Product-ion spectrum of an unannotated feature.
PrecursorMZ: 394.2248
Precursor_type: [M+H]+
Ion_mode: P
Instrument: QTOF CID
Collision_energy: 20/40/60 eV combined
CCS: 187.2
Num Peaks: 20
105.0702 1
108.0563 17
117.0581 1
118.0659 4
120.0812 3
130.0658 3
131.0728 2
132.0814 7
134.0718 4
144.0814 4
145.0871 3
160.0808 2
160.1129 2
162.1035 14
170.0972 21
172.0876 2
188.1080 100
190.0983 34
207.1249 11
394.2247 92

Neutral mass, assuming [M+H]+: 394.2248 - 1.0073 = 393.2175 Da.
The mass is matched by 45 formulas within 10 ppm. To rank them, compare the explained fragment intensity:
C19H28FN5O3 -0.2 ppm, 97%
C22H27N5O2 +2.7 ppm, 97%
C17H28ClN9 +4.8 ppm, 97%
No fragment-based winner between C22H27N5O2 and C17H28ClN9; C22H27N5O2 is assigned (+2.7 ppm, RDBE 12).
Interpretation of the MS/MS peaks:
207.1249 C10H15N4O+, loss of C12H13NO
190.0983 C10H12N3O+, loss of C12H16N2O
188.1080 C12H14NO+, loss of C10H14N4O
170.0972 C12H12N+, loss of C10H16N4O2
162.1035 C9H12N3+, loss of C13H16N2O2
144.0814 C10H10N+, loss of C12H18N4O2
134.0718 C7H8N3+, loss of C15H20N2O2
132.0814 C9H10N+, loss of C13H18N4O2
108.0563 C5H6N3+, loss of C17H22N2O2
Substructures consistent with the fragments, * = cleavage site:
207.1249 *NC(=O)C1CCN(c2cnccn2)CC1
190.0983 *C(=O)C1CCN(c2cnccn2)CC1
188.1080 *C(C)c1cccc(N2CCCC2=O)c1
162.1035 *C1CCN(c2cnccn2)CC1
Which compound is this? N-{1-[3-(2-oxopyrrolidin-1-yl)phenyl]ethyl}-1-(pyrazin-2-yl)piperidine-4-carboxamide, C22H27N5O2, SMILES CC(NC(=O)C1CCN(c2cnccn2)CC1)c1cccc(N2CCCC2=O)c1.
